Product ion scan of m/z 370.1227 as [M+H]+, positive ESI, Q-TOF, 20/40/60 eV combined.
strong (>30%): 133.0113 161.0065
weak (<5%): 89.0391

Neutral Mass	369.1147
Candidate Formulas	C10H21FN7O3PS (+1.6 ppm), C19H19N3O3S (+1.9 ppm), C13H21F2N3O5S (-4.3 ppm), C8H16F5N7O4 (-8.0 ppm); 104 CHNOPSFCl formulas within 10 ppm
Formula	C19H19N3O3S
Groups	amide, benzene ring, morpholine, thiophene
Smiles	CC1OCCN(C(=O)c2ccc3sccc3c2)C1c1nc(C2CC2)no1
